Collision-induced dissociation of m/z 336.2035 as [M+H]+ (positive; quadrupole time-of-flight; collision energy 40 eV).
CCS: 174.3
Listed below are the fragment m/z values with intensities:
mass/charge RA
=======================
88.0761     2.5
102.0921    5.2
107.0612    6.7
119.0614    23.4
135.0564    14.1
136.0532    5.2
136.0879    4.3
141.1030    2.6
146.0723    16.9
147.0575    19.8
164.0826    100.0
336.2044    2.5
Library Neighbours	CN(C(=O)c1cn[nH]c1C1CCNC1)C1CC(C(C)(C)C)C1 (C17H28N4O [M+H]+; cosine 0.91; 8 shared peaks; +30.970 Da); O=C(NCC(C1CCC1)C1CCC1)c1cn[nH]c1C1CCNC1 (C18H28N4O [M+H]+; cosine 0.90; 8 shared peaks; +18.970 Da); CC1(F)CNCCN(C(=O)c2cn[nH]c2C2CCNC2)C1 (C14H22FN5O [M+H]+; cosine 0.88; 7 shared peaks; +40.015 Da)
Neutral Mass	335.1957
Formula	C16H25N5O3
Fragments	164.0826 C8H10N3O+, 147.0575 C8H7N2O+, 146.0723 C8H8N3+, 136.0532 C6H6N3O+, 135.0564 C7H7N2O+, 119.0614 C7H7N2+, 107.0612 C6H7N2+, 102.0921 C5H12NO+
Smiles	COCCN1CCCN(C(=O)c2cn[nH]c2C2CCNC2)CC1=O
